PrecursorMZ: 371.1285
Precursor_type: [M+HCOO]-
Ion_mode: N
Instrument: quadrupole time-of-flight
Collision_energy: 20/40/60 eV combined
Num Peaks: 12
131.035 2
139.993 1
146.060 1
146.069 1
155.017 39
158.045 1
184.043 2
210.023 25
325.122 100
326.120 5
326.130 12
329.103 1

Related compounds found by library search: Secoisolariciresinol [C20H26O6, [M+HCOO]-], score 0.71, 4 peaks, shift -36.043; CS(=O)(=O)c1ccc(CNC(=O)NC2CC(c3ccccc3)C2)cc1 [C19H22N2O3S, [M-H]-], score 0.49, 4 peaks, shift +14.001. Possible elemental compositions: C15H28ClFS2 (-0.6 ppm), C15H22N2O4S (+0.8 ppm), C16H23FN2S2 (+5.0 ppm); 53 CHNOPSFCl formulas within 10 ppm. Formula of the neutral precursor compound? C15H22N2O4S. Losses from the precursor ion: CH2O2 (formic acid from the adduct) to 325.122. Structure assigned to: 1-[(4-methanesulfonylphenyl)methyl]-3-[1-(oxolan-2-yl)ethyl]urea. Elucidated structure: CC(NC(=O)NCc1ccc(S(C)(=O)=O)cc1)C1CCCO1.
